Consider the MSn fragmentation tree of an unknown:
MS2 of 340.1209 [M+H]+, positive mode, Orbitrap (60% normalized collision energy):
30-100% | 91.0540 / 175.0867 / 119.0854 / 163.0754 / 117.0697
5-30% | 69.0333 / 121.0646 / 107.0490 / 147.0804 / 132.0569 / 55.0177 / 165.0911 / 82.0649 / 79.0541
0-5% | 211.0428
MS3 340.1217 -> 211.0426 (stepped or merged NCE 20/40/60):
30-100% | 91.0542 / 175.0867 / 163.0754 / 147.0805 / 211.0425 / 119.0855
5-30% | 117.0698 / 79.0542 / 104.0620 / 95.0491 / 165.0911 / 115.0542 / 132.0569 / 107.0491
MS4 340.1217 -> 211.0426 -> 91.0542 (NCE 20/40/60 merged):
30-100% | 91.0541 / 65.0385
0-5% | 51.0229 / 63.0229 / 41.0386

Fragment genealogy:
C16H22NO5S+ -(C6H11NO2)-> C10H11O3S+ -(C3H4O3S)-> C7H7+
- Formula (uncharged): C16H21NO5S
- Assigned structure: CC1C(C(=O)O)CCN1S(=O)(=O)c1ccc2c(c1)CC(C)(C)O2
